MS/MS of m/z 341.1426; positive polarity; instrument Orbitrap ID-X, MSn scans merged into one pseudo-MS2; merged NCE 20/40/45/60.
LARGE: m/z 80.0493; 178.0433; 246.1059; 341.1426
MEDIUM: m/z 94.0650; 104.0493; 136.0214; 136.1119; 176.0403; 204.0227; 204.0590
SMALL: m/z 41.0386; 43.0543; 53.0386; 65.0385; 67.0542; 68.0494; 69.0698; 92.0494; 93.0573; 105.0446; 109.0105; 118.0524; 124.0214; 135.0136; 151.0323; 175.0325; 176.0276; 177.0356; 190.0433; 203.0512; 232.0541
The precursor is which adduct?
[M+H]+
Molecular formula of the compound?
C18H20N4OS
Can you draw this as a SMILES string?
CC(C)CC(C(=O)Nc1nc(-c2cccnc2)cs1)n1cccc1
